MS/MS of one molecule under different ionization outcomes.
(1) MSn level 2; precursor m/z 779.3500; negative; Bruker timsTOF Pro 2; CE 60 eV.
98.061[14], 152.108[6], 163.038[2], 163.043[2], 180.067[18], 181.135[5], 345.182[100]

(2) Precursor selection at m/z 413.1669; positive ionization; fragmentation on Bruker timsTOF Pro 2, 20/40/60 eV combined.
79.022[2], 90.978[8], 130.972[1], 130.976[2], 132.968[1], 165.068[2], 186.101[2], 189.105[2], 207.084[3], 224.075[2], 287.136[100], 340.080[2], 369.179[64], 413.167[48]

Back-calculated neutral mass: 390.1786 from 779.3500 as [2M-H]-, 390.1777 from 413.1669 as [M+Na]+.
State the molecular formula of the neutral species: C20H26N2O6. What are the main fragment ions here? from the [M+Na]+ precursor, 369.179 C19H26N2NaO4+; 287.136 C14H20N2NaO3+; 90.978 C3NaO2+. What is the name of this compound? 1-{[1-(2,4-dimethoxybenzoyl)piperidin-4-yl]carbamoyl}cyclobutane-1-carboxylic acid. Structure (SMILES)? COc1ccc(C(=O)N2CCC(NC(=O)C3(C(=O)O)CCC3)CC2)c(OC)c1.
